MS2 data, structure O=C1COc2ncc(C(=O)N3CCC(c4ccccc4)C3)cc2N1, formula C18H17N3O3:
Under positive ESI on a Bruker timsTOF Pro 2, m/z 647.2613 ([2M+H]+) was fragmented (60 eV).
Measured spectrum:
mz[324.1355] = 100 C18H18N3O3+
mz[177.0293] = 38 C8H5N2O3+
mz[179.0463] = 14 C8H7N2O3+
mz[146.0965] = 11 C10H12N+
mz[296.1413] = 10 C17H18N3O2+
mz[117.0710] = 4 C9H9+
mz[174.0912] = 2 C11H12NO+
mz[131.0827] = 2
